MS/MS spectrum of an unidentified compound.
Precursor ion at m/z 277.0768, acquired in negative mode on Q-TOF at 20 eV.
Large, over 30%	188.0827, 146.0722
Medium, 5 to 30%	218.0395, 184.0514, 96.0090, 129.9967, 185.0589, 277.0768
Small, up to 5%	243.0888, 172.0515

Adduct [M-H]- -> M = 277.0768 + 1.0073 = 278.0841 Da
formula_candidates=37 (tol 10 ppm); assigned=C12H14N4O2S; error=+1.2 ppm; rdbe=8
Given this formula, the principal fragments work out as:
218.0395 C10H8N3OS-, loss of C2H5NO
188.0827 C10H10N3O-, loss of C2H3NOS
146.0722 C8H8N3-, loss of C4H5NO2S
129.9967 C4H4NO2S-, loss of C8H9N3
Substructure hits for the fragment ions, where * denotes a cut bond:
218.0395 *SCC(=O)Nc1ccc(C)c2cn[nH]c12
188.0827 *CC(=O)Nc1ccc(C)c2cn[nH]c12
146.0722 *Nc1ccc(C)c2cn[nH]c12
129.9967 *C(=O)CSCC(N)=O
Taken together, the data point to 2-({[(4-methyl-1H-indazol-7-yl)carbamoyl]methyl}sulfanyl)acetamide (C12H14N4O2S; c1n[nH]c2c(NC(=O)CSCC(N)=O)ccc(C)c12).
